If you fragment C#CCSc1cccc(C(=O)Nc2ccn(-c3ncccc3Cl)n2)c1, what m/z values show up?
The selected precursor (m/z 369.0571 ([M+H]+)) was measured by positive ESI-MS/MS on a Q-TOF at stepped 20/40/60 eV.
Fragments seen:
103.0546 <7>;
108.0033 <19> (C6H4S+);
109.0109 <27> (C6H5S+);
135.9981 <20>;
137.0058 <61> (C7H5OS+);
147.0266 <28> (C9H7S+);
175.0215 <9> (C10H7OS+);
268.0517 <7>;
312.0236 <41>;
330.0340 <26> (C15H11ClN4OS+);
351.0468 <40> (C18H12ClN4S+);
369.0576 <100> (C18H14ClN4OS+)
